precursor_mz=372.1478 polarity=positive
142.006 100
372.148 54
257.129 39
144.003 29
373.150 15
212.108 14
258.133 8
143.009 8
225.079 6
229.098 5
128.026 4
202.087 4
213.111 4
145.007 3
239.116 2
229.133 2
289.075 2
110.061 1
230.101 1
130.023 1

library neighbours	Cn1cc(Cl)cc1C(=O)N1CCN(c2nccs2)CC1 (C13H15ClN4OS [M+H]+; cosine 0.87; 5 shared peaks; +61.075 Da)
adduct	[M+H]+
neutral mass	371.1401
candidate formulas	C20H22ClN3O2 (+1.3 ppm), C17H26ClN3O2S (-7.8 ppm), C10H26ClN9S2 (-9.7 ppm); 78 CHNOPSFCl formulas within 10 ppm
formula	C20H22ClN3O2
smiles	COc1ccc2[nH]cc(C3CCN(C(=O)c4cc(Cl)cn4C)CC3)c2c1
name	3-[1-(4-chloro-1-methyl-1H-pyrrole-2-carbonyl)piperidin-4-yl]-5-methoxy-1H-indole
instrument	Bruker timsTOF Pro 2
collision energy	20 eV
ccs	194.2
